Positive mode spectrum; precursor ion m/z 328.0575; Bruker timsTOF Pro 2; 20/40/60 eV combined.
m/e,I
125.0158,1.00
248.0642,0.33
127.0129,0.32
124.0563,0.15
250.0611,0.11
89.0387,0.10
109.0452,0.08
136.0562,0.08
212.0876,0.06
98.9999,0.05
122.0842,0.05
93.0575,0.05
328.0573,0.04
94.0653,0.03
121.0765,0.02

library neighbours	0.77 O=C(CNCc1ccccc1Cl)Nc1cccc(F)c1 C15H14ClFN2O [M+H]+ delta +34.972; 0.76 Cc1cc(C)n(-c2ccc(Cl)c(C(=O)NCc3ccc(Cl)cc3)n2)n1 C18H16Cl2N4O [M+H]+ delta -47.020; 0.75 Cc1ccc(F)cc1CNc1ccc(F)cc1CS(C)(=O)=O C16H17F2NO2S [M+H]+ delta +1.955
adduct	[M+H]+
neutral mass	327.0496
formula	C15H15ClFNO2S
fragments	248.0642 C14H12ClFN+; 212.0876 C14H11FN+; 136.0562 C8H7FN+; 125.0158 C7H6Cl+; 124.0563 C7H7FN+; 109.0452 C7H6F+; 89.0387 C7H5+
smiles	CS(=O)(=O)Cc1cc(F)ccc1NCc1ccccc1Cl
